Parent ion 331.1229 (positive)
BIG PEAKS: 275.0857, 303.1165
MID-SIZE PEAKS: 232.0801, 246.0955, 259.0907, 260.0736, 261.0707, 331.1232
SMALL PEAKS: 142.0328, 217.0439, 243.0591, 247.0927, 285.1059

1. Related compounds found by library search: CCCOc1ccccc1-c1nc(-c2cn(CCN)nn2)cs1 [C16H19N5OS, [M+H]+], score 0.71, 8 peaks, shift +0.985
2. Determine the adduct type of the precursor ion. [M+H]+
3. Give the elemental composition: C16H18N4O2S
4. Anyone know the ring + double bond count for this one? 10
5. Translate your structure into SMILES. CCCOc1ccc(-c2nc(-c3cn(CCO)nn3)cs2)cc1
6. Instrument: Bruker timsTOF Pro 2
7. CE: 20 eV
8. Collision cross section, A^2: 184.8
